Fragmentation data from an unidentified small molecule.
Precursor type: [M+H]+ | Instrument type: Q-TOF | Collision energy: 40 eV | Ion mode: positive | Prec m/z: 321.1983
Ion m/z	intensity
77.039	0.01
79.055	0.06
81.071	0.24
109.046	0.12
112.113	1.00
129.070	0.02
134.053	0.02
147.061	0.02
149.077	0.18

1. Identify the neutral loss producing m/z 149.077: C8H16N2O2
2. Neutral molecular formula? C18H25FN2O2
3. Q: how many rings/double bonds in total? 7
4. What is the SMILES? CN(CC1(O)CCCC1)C(=O)NC1CC(c2ccc(F)cc2)C1
